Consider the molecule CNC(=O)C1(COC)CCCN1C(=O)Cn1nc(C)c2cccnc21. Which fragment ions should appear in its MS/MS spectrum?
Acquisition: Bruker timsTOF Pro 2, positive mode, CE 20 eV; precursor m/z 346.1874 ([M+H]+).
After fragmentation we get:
30-100%: [287.1507 [C15H19N4O2+]; 346.1884 [C17H24N5O3+]]
5-30%: [314.1627 [C16H20N5O2+]; 146.0719 [C8H8N3+]; 328.1780 [C17H22N5O2+]; 315.1508; 114.0918 [C6H12NO+]; 169.0977 [C8H13N2O2+]]
0-5%: [126.0917 [C7H12NO+]; 174.0668 [C9H8N3O+]; 183.1134 [C9H15N2O2+]]
